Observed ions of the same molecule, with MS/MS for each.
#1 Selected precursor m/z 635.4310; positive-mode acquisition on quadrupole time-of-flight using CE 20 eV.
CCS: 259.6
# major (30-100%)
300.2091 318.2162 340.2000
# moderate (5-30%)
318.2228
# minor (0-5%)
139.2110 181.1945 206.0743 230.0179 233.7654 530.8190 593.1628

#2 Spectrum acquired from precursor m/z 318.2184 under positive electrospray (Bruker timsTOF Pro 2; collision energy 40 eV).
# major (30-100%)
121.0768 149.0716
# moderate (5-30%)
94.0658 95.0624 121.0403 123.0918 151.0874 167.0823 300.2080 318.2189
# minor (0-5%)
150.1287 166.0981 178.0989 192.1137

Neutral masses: 317.2119 from 635.4310 as [2M+H]+, 317.2111 from 318.2184 as [M+H]+.
{"formula": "C18H27N3O2", "fragments": "from the [2M+H]+ precursor, 318.2162 C18H28N3O2+; 300.2091 C18H26N3O+", "smiles": "CCNc1cc(C(=O)N2CCCC2C2CCCCC2O)ccn1", "name": "2-{1-[2-(ethylamino)pyridine-4-carbonyl]pyrrolidin-2-yl}cyclohexan-1-ol"}
